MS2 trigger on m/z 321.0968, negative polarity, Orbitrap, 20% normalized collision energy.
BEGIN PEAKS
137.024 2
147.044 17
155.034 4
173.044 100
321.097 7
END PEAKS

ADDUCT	[M-H]-
CANDIDATE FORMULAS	C17H17ClF2N2 (-2.3 ppm), C18H12F2N4 (+3.3 ppm), C16H18O7 (-3.7 ppm), C8H20ClFN4O6 (-4.5 ppm); 33 CHNOPSFCl formulas within 5 ppm
FORMULA	C16H18O7
FRAGMENTS	173.044 C7H9O5-; 155.034 C7H7O4-; 147.044 C9H7O2-
RDBE	8
SMILES	O=C(C=Cc1ccccc1)OC1C(O)CC(O)(C(=O)O)CC1O
NAME	4-O-Cinnamoylquinic acid
